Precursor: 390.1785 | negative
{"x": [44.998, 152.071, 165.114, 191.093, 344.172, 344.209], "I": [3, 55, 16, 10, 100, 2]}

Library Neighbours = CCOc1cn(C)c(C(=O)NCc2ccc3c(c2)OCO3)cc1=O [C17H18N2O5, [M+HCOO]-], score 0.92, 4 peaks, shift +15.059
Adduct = [M+HCOO]-
Candidate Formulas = C9H25ClFN9O2 (-0.2 ppm), C17H23N5O3 (+0.6 ppm), C13H28FNO8 (+1.2 ppm), C17H31NO2S2 (+2.0 ppm), C14H27ClF3N3O (+2.4 ppm); 19 CHNOPSFCl formulas within 5 ppm
Formula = C17H23N5O3
Precursor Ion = C18H24N5O5-
Neutral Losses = CH2O2 (formic acid from the adduct) to 344.172
Smiles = COc1cc(NC(=O)Nc2c(C)nc(N(C)C)nc2C)cc(OC)c1
Instrument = Orbitrap ID-X
Collision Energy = NCE 15%
